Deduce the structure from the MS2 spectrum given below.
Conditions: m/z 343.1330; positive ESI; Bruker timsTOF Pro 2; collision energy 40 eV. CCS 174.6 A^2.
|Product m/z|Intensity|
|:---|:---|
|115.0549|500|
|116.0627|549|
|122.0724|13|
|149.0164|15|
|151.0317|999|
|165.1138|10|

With [M+H]+ as the ion type, we get M = 343.1330 - 1.0073 = 342.1257.
74 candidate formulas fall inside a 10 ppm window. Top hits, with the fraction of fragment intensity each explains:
C13H16F2N6O3 +1.5 ppm, 100%
C16H18N6OS -1.6 ppm, 100%
C18H19ClN4O +2.9 ppm, 100%
Coverage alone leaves C18H19ClN4O and C13H16F2N6O3 tied. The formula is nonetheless C18H19ClN4O (+2.9 ppm, RDBE 11).
Subformula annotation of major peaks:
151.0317 C9H8Cl+, loss of C9H12N4O
116.0627 C9H8+, loss of C9H12ClN4O
115.0549 C9H7+, loss of C9H13ClN4O
Fragment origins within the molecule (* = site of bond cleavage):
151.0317 *C1(c2cccc(Cl)c2)CC1
116.0627 *c1cccc(C2(*)CC2)c1
115.0549 *c1cccc(C2(*)CC2)c1
Pretty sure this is O=C(N1CCN(c2cccnn2)CC1)C1(c2cccc(Cl)c2)CC1 - formula checks out as C18H19ClN4O.
